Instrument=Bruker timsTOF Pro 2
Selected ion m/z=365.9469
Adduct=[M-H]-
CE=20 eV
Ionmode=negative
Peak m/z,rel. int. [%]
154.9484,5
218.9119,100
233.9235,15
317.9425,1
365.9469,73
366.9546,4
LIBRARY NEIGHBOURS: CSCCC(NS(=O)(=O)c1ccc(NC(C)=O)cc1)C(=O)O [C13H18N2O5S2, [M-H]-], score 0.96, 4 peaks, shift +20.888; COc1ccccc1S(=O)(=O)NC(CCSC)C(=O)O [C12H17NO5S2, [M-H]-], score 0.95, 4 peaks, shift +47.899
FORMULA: C11H14BrNO4S2
PRECURSOR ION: C11H13BrNO4S2-
FRAGMENTS: 233.9235 C6H5BrNO2S-, 218.9119 C6H4BrO2S-
SMILES: CSCCC(NS(=O)(=O)c1ccc(Br)cc1)C(=O)O
